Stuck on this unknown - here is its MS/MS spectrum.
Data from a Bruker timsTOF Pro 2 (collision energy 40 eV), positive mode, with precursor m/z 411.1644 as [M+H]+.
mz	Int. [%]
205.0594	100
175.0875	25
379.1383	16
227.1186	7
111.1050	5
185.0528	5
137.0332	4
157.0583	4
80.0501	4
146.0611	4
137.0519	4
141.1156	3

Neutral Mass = 410.1566
Precursor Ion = C19H22F3N4O3+
Fragments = 379.1383 C18H18F3N4O2+; 205.0594 C8H8F3N2O+; 137.0332 C4H4F3N2+; 111.1050 C7H13N+
Neutral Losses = CH4O (methanol) to 379.1383
Formula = C19H21F3N4O3
Rdbe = 10
Groups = methoxy; tertiary amine; nitrile; benzene ring; piperidine; trifluoromethyl
Smiles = COC1(c2nc(CC(F)(F)F)no2)CCN(CCOc2cccc(C#N)c2)CC1
